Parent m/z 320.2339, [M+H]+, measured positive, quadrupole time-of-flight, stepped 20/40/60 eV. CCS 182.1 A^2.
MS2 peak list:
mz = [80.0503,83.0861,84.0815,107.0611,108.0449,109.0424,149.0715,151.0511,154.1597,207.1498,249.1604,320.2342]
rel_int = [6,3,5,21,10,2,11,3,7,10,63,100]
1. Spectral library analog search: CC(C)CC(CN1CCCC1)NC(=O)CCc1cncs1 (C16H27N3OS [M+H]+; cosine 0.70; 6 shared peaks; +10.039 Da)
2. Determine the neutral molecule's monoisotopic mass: 319.2260
3. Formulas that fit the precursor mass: C15H30FN3O3 (-1.6 ppm), C18H29N3O2 (+2.0 ppm), C16H34NO3P (-3.2 ppm), C15H33N3O2S (-8.5 ppm); 10 CHNOPSFCl formulas within 10 ppm
4. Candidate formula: C18H29N3O2
5. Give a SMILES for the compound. Cc1onc(C2CC2)c1C(=O)NC(CC(C)C)CN1CCCC1
